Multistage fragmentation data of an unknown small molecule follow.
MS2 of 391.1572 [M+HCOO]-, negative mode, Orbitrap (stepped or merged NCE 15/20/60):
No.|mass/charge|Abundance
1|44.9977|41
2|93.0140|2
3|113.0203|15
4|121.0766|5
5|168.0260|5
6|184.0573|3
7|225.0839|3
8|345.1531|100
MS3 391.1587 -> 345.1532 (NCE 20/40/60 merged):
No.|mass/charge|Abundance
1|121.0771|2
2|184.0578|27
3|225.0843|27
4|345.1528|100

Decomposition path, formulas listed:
C19H21F2N4O3- -(CH2O2)-> C18H19F2N4O-
formula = C18H20F2N4O
smiles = O=C(CN1CCn2nc(C3CC3)cc2C1)NCc1cc(F)cc(F)c1
